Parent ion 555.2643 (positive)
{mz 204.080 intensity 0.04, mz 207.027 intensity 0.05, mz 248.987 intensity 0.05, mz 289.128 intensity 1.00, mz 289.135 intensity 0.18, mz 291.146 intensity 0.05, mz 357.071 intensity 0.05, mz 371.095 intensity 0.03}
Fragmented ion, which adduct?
[2M+Na]+
From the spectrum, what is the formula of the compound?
C12H18N4O3
Calculate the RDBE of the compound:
6
Which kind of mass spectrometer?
Bruker timsTOF Pro 2
Collision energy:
20/40/60 eV combined
